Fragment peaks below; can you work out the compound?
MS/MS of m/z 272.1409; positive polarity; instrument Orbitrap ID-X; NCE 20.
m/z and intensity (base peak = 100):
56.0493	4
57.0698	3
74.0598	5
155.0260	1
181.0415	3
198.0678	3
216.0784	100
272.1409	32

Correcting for [M+H]+, the parent compound comes out at 272.1409 - 1.0073 = 271.1336 Da.
Note: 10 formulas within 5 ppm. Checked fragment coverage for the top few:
C13H22NO3P -0.4 ppm, 100%
C14H22ClNO2 -1.0 ppm, 98%
C9H19F2N3O4 -2.7 ppm, 98%
NOTE: C14H22ClNO2 and C13H22NO3P tie on coverage -> reporting C14H22ClNO2 (-1.0 ppm, RDBE 4)
Explained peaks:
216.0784 C10H15ClNO2+, loss of butene (C4H8)
198.0678 C10H13ClNO+, loss of C4H10O
74.0598 C3H8NO+, loss of C11H15ClO
56.0493 C3H6N+, loss of C11H17ClO2
Here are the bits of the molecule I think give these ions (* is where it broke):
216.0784 *NCC(O)COc1cc(C)ccc1Cl
198.0678 *NCC(*)COc1cc(C)ccc1Cl
74.0598 *CC(O)CN*
The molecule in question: Bupranolol (C14H22ClNO2), SMILES Cc1ccc(Cl)c(OCC(O)CNC(C)(C)C)c1.
Q: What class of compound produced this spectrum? Phenol ethers
